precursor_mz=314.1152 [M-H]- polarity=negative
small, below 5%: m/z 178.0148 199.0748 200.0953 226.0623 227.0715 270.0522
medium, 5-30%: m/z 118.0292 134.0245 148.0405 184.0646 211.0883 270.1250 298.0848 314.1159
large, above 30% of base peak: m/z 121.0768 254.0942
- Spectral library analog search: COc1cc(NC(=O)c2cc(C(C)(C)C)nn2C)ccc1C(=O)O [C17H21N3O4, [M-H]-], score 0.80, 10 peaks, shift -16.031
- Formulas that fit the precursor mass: C9H23ClN5O3P (-0.7 ppm), C11H20F3N3O2S (-1.1 ppm), C16H17N3O4 (+1.8 ppm), C9H22N3O7P (+9.3 ppm); 43 CHNOPSFCl formulas within 10 ppm
- Formula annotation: C16H17N3O4
- What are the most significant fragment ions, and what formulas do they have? 298.0848 C15H12N3O4-, 270.1250 C15H16N3O2-, 254.0942 C14H12N3O2-, 178.0148 C8H4NO4-, 148.0405 C8H6NO2-, 134.0245 C7H4NO2-, 121.0768 C7H9N2-, 118.0292 C7H4NO-
- Which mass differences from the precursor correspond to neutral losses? CO2 (carbon dioxide) to 270.1250
- Molecular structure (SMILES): c12ncc(C(=O)Nc3ccc(C(=O)O)c(OC)c3)n1CCCC2
- MS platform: Bruker timsTOF Pro 2
- CE: 40 eV
- CCS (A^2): 179.5
